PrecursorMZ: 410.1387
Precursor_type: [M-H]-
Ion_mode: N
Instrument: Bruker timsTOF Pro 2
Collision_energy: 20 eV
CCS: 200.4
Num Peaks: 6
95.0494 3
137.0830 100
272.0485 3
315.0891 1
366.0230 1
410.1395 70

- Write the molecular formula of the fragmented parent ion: C21H21ClN5O2-
- What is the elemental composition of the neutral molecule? C21H22ClN5O2
- Total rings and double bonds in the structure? 13
- Substructures: methoxy; urea; benzene ring; aryl chloride
- Structural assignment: COc1ccccc1C(NC(=O)N1CCn2nc(C)nc2C1)c1ccccc1Cl
